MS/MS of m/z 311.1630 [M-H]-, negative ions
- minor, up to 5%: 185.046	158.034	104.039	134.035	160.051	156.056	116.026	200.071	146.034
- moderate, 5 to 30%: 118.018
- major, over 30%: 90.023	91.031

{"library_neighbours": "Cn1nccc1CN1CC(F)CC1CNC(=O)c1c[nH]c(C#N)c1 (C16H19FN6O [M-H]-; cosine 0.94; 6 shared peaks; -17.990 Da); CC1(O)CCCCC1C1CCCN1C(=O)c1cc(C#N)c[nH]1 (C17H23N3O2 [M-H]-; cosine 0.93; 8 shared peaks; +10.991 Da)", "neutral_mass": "312.1699", "formula": "C16H20N6O", "fragments": "91.031 C5H3N2-; 90.023 C5H2N2-", "smiles": "CCN1CCN(C(=O)c2cc(C#N)c[nH]2)CC1c1nccn1C", "instrument": "Bruker timsTOF Pro 2", "collision_energy": "60 eV", "ccs": "176.5"}
